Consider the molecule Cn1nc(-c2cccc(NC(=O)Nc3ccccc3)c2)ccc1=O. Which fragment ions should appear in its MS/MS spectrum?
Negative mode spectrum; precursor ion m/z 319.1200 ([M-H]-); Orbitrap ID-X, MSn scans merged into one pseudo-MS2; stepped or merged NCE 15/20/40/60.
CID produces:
200.0826 100 C11H10N3O-
185.0592 4 C10H7N3O-
117.0458 3 C7H5N2-
92.0502 9 C6H6N-
52.0191 4
41.0031 6
